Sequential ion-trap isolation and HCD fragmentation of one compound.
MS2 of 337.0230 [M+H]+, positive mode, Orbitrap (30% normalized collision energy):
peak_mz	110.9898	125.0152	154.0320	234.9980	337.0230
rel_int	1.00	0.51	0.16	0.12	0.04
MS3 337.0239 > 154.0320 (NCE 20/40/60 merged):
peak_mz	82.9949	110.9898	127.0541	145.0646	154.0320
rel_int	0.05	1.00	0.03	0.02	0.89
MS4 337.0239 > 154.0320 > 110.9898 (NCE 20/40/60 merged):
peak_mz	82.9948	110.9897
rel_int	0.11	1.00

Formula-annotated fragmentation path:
C15H14ClN2OS2+ -(C8H6ClNS)-> C7H8NOS+ -(C2H5N)-> C5H3OS+
Formula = C15H13ClN2OS2
Smiles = O=C(c1cccs1)N1CCN=C1SCc1ccccc1Cl
